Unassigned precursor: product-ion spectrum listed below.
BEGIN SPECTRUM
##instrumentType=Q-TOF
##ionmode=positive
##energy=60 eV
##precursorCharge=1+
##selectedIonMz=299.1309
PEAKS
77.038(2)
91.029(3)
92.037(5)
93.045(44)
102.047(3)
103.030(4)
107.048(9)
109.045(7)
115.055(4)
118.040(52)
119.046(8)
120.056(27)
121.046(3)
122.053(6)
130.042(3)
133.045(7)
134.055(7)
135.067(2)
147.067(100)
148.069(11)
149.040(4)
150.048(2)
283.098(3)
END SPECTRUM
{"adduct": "[M+H]+", "formula": "C16H15FN4O", "groups": "methoxy; aniline nitrogen; benzene ring; pyrimidine; aryl fluoride", "smiles": "COc1cc2c(cc1F)CN(c1ncnc3[nH]ccc13)CC2", "name": "7-fluoro-6-methoxy-2-{7H-pyrrolo[2,3-d]pyrimidin-4-yl}-1,2,3,4-tetrahydroisoquinoline"}
